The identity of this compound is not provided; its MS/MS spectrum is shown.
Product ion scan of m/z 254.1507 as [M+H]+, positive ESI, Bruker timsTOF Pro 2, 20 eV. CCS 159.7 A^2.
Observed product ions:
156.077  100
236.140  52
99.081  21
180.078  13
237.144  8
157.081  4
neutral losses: H2O (water) to 236.140
formula: C12H19N3O3
rdbe: 5
smiles: Cn1cc(NC(=O)CC(C)(C)C)c(=O)n(C)c1=O
